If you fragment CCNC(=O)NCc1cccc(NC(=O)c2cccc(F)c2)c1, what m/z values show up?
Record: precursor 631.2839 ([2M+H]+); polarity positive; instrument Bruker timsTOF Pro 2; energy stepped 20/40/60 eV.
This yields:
above 30% of base peak: 316.1460 [C17H19FN3O2+]	228.0820 [C14H11FNO+]	245.1087 [C14H14FN2O+] | below 5%: 132.0449 [C8H6NO+]
Ion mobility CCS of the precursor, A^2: 241.8
